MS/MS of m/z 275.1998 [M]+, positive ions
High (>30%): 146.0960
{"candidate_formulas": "C13H26FN3O2 (-2.0 ppm), C16H25N3O (+2.1 ppm), C14H30NO2P (-3.9 ppm); 4 CHNOPSFCl formulas within 5 ppm", "formula": "C16H25N3O", "groups": "aniline nitrogen, urea, benzene ring", "smiles": "CCC(C)NC(=O)NCC(C)N1CCc2ccccc21", "instrument": "Orbitrap ID-X", "collision_energy": "NCE 20%"}
